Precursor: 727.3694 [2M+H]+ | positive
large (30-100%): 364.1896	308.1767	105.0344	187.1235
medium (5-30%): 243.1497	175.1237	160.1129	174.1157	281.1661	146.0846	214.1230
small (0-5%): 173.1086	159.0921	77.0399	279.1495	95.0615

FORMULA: C19H21N7O
PRECURSOR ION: C38H43N14O2+
FRAGMENTS: 364.1896 C19H22N7O+, 187.1235 C12H15N2+, 105.0344 C7H5O+
DIAGNOSTIC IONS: 105.0344 = benzoyl; 77.0399 = phenyl
RDBE: 13
GROUPS: amide; benzene ring; pyrrolidine
SMILES: O=C(NCC12CCCC1CN(c1ccc3nnnn3n1)C2)c1ccccc1
INSTRUMENT: Bruker timsTOF Pro 2
COLLISION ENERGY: 60 eV
CCS: 264.1
